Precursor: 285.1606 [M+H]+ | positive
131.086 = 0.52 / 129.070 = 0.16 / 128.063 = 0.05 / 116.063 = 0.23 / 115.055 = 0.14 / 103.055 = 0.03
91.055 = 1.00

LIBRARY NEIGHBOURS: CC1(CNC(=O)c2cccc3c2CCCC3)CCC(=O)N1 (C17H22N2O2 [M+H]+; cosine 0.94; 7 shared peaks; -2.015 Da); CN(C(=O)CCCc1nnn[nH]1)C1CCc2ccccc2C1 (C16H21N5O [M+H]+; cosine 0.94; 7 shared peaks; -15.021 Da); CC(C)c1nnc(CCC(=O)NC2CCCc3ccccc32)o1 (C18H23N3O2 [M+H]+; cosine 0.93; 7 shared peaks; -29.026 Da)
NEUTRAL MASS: 284.1525
FORMULA: C17H20N2O2
DIAGNOSTIC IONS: 91.055 = benzyl/tropylium
RDBE: 9
SMILES: Cc1noc(C)c1NC(=O)CC1CCCc2ccccc21
NAME: N-(3,5-dimethyl-1,2-oxazol-4-yl)-2-(1,2,3,4-tetrahydronaphthalen-1-yl)acetamide
INSTRUMENT: Bruker timsTOF Pro 2
COLLISION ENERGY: 60 eV
CCS: 166.9
